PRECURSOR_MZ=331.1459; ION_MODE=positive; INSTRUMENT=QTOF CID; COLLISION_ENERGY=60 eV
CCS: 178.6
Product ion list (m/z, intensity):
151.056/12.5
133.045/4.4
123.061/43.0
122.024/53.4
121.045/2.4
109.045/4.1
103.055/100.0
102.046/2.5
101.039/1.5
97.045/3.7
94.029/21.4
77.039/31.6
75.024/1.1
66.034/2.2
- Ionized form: [M+H]+
- Give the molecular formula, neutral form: C18H19FN2O3
- Write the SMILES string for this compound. CC(C)Oc1ncccc1C(=O)NC1CCOc2ccc(F)cc21
